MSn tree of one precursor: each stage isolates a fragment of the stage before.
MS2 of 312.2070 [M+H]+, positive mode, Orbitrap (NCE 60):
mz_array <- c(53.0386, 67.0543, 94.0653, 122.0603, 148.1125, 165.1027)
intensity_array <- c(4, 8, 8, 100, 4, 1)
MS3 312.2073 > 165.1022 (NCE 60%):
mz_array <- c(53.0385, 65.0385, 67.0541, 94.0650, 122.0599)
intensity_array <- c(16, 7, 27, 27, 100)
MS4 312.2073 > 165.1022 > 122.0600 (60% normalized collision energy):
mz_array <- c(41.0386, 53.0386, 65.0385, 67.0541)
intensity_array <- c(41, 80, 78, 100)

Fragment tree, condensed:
C19H26N3O+ -(C10H13N)-> C9H13N2O+ -(C2H5N)-> C7H8NO+
Q: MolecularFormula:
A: C19H25N3O
Q: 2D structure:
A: CCc1ccc(C2CN(C(=O)c3cc(C)[nH]c3C)CCN2)cc1
